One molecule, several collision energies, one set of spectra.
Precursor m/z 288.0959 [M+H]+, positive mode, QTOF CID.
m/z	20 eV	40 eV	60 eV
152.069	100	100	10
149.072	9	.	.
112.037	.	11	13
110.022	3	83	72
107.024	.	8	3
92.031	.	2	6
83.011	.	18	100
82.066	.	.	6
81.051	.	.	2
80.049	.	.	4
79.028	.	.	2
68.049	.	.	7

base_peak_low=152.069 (C6H9F3N+); base_peak_high=83.011 (C2H2F3+)
FRAGMENTS: 152.069 C6H9F3N+; 112.037 C3H5F3N+; 110.022 C3H3F3N+; 83.011 C2H2F3+
FORMULA: C12H12F3N3O2
SMILES: FC(F)(F)CN(Cc1nc(-c2ccco2)no1)C1CC1
